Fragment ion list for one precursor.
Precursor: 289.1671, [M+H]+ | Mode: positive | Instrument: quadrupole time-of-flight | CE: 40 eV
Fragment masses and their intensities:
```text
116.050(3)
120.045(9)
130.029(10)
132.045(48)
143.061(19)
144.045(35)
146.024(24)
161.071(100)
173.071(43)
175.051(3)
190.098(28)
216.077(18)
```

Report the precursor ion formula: C15H21N4O2+. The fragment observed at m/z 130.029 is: C8H4NO+. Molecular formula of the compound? C15H20N4O2. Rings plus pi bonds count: 8. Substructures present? urea, benzene ring, pyrimidine. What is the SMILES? Cn1c(CNC(=O)NC(C)(C)C)nc2ccccc2c1=O.
